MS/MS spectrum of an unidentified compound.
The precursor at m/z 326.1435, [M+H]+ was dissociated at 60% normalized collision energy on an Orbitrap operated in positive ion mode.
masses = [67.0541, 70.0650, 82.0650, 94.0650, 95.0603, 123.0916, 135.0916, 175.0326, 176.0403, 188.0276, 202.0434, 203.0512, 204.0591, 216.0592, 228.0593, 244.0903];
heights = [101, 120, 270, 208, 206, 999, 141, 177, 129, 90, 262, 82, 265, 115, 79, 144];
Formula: C17H19N5S
Smiles: Cc1nccn1CC1CN(c2ncnc3sc4c(c23)CCC4)C1
